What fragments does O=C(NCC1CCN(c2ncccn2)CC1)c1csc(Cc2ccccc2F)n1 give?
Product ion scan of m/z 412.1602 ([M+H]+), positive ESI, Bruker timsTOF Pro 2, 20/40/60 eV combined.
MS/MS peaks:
(412.1612 : 100) (C21H23FN5OS+),
(222.0221 : 4),
(220.0232 : 55) (C11H7FNOS+),
(192.0279 : 5) (C10H7FNS+),
(176.1188 : 55) (C10H14N3+),
(174.1026 : 3) (C10H12N3+),
(152.0094 : 16),
(148.0873 : 6) (C8H10N3+),
(134.0717 : 4) (C7H8N3+),
(122.0718 : 13) (C6H8N3+),
(109.0476 : 9),
(108.0561 : 26) (C5H6N3+),
(96.0557 : 3) (C4H6N3+)
